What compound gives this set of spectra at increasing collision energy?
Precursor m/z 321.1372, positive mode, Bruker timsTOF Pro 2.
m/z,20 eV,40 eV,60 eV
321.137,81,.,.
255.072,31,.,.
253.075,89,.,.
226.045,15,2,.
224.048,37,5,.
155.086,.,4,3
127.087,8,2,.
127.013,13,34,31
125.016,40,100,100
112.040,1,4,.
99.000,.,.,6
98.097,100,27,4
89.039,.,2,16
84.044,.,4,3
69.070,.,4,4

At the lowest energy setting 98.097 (C6H12N+) is the base peak; at the highest, 125.016 (C7H6Cl+) is.
Question: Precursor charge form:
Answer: [M+H]+
Question: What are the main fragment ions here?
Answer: 253.075 C12H14ClN2O2+; 224.048 C11H11ClNO2+; 125.016 C7H6Cl+; 98.097 C6H12N+; 89.039 C7H5+
Question: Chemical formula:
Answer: C17H21ClN2O2
Question: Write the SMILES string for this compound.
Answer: O=C(NCc1ccccc1Cl)C1CC(=O)N(C2CCCC2)C1
